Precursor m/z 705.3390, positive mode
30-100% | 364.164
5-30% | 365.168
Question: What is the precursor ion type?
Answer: [2M+Na]+
Question: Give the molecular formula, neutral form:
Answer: C19H23N3O3
Question: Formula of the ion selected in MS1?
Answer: C38H46N6NaO6+
Question: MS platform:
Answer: Bruker timsTOF Pro 2
Question: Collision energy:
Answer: 20/40/60 eV combined
Question: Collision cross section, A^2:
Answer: 263.6
